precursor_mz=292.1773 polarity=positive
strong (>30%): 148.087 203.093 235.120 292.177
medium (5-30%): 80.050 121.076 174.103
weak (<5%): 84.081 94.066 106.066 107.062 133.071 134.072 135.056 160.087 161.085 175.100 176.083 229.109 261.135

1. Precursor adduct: [M+H]+
2. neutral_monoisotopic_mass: 291.1695
3. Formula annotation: C14H21N5O2
4. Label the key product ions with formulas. 235.120 C11H15N4O2+; 203.093 C10H11N4O+; 174.103 C10H12N3+; 160.087 C9H10N3+; 148.087 C8H10N3+; 121.076 C7H9N2+; 107.062 C6H7N2+; 80.050 C5H6N+
5. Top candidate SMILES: COC(=O)N1CCc2nc(N3CCN(C)CC3)ncc2C1
6. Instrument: Bruker timsTOF Pro 2
7. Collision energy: 20/40/60 eV combined
8. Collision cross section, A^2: 177.8
